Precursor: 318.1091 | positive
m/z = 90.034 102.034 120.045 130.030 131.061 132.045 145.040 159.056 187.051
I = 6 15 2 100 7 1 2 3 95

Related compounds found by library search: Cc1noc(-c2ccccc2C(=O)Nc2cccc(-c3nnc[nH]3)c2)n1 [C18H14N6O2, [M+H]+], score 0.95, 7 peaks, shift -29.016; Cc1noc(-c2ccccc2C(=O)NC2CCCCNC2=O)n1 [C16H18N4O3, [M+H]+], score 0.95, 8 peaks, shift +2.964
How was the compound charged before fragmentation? [M+H]+
Candidate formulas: C8H21ClN5O4P (-0.5 ppm), C15H15N3O5 (+2.1 ppm), C18H14F3NO (-2.9 ppm), C15H18ClF2NO2 (+7.6 ppm); 51 CHNOPSFCl formulas within 10 ppm
State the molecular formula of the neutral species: C15H15N3O5
Identify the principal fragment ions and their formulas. 187.051 C10H7N2O2+; 130.030 C8H4NO+; 102.034 C7H4N+
Record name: 4-[2-(3-methyl-1,2,4-oxadiazol-5-yl)benzoyl]morpholine-2-carboxylic acid
Write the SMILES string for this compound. Cc1noc(-c2ccccc2C(=O)N2CCOC(C(=O)O)C2)n1
Which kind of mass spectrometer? Bruker timsTOF Pro 2
Collision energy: 40 eV
CCS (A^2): 163.0
